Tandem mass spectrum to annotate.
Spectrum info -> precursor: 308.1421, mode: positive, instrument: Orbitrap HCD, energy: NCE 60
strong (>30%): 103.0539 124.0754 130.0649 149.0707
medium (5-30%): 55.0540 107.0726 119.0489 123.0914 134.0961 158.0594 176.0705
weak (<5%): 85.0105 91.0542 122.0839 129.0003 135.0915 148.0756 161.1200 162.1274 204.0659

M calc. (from [M+H]+): 308.1421 - 1.0073 = 307.1348 Da
My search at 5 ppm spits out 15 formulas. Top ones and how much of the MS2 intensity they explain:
C15H21N3O2S -2.0 ppm, 99%
C8H18FN9OS +3.0 ppm, 99%
C16H22NO3P +3.6 ppm, 66%
Rather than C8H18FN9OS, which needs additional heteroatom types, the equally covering C15H21N3O2S is selected (-2.0 ppm, RDBE 7).
Interpretation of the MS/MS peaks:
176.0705 C10H10NO2+, loss of C5H12N2S
149.0707 C8H9N2O+, loss of C7H13NOS
135.0915 C8H11N2+, loss of C7H11NO2S
124.0754 C7H10NO+, loss of C8H12N2OS
123.0914 C7H11N2+, loss of C8H11NO2S
107.0726 C7H9N+, loss of C8H13N2O2S
55.0540 C4H7+, loss of C11H15N3O2S
Structural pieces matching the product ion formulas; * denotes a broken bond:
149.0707 *c1c[nH]c(C(=O)NC(*)(C)C)c1
124.0754 *C(=O)NC(C)(C)C(*)(C)C
So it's Cc1nc(-c2c[nH]c(C(=O)NC(C)(C)C(C)(C)O)c2)cs1, which fits C15H21N3O2S.
